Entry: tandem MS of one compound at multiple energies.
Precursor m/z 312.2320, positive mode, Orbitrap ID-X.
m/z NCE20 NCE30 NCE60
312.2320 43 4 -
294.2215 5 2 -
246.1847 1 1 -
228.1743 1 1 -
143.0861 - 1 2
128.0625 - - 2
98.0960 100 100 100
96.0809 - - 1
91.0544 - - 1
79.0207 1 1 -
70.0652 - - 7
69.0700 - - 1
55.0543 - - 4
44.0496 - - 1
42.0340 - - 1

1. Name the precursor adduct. [M+H]+
2. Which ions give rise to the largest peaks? 98.0960 C6H12N+
3. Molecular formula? C21H29NO
4. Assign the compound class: Organonitrogen compounds / Amines
5. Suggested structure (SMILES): OC(CCN1CCCCC1)(c1ccccc1)C1CC2C=CC1C2
6. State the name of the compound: biperiden
